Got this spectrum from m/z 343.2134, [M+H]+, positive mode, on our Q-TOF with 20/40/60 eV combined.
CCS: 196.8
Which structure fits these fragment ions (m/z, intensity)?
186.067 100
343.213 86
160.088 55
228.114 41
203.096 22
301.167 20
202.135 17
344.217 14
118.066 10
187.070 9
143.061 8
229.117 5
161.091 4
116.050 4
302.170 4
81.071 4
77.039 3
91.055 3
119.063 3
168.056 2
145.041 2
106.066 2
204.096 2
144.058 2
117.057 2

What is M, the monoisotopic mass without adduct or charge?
342.2056
Molecular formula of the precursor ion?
C19H27N4O2+
Write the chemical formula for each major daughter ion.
301.167 C16H21N4O2+; 228.114 C13H14N3O+; 202.135 C12H16N3+; 186.067 C10H8N3O+; 160.088 C9H10N3+; 143.061 C9H7N2+; 81.071 C6H9+; 77.039 C6H5+
Fragment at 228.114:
C13H14N3O+
Which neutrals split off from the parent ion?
C3H6 (propene) to 301.167
List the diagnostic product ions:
77.039 = phenyl
State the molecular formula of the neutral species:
C19H26N4O2
Number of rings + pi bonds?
9
Functional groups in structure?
alcohol, urea, benzene ring, pyrazole
What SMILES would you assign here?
CC(C)n1nc(-c2ccccc2)cc1NC(=O)NC1CCC(O)CC1
